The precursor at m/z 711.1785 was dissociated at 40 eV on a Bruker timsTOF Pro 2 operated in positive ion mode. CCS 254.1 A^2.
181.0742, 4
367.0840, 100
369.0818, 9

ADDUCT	[2M+Na]+
FORMULA	C16H16N4O3S
FRAGMENTS	181.0742 C10H10N2Na+
SMILES	Cc1ccccc1-n1ccnc1S(=O)(=O)Cc1noc(C2CC2)n1
